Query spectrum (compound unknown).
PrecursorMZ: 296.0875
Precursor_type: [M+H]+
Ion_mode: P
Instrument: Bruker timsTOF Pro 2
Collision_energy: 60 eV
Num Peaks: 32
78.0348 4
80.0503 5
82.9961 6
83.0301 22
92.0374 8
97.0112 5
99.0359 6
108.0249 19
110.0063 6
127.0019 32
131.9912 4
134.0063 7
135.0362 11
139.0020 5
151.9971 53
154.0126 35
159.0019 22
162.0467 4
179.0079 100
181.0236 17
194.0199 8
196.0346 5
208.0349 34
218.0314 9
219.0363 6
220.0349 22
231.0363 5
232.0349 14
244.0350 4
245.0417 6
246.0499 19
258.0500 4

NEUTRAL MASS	295.0791
NEUTRAL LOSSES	C4H8O2 (C4H8O2) to 208.0349
FORMULA	C13H14FN3O2S
RDBE	8
SMILES	c1(N2CC(O)C(CO)C2)ncc(F)c(-c2ccsc2)n1
